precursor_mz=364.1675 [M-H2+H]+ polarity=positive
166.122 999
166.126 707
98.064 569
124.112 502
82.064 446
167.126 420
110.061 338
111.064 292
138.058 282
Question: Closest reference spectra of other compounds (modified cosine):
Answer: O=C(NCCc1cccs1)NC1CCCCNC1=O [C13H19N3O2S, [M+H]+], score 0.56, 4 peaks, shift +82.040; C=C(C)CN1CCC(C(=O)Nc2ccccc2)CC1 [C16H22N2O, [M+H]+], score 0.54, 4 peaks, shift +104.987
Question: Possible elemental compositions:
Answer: C10H26ClF2N7O3 (+1.4 ppm), C18H27N3O3S (-3.9 ppm), C13H25ClFN7O2 (+4.5 ppm), C23H24FNO2 (-8.9 ppm), C16H23F4N3O2 (+8.9 ppm); 53 CHNOPSFCl formulas within 10 ppm
Question: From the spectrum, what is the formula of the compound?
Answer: C18H27N3O3S
Question: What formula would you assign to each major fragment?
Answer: 166.122 C10H16NO+, 124.112 C8H14N+, 82.064 C5H8N+
Question: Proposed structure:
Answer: C(CC(C)C)(C(=O)N1CCOC(c2nccs2)C1)N1CCCCC1=O
Question: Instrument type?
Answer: Bruker timsTOF Pro 2
Question: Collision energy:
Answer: 40 eV
